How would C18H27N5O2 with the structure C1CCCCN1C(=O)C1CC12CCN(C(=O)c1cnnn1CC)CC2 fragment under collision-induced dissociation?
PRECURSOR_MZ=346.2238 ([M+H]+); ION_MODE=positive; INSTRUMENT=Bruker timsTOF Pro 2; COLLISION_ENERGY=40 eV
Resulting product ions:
86.097 100 C5H12N+
93.071 17 C7H9+
96.045 12 C5H6NO+
109.066 13 C7H9O+
112.077 31 C6H10NO+
121.066 11 C8H9O+
124.052 11 C5H6N3O+
136.076 31 C8H10NO+
138.092 18 C8H12NO+
194.154 12 C12H20NO+
206.154 18 C13H20NO+
249.160 28 C14H21N2O2+
CCS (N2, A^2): 184.7
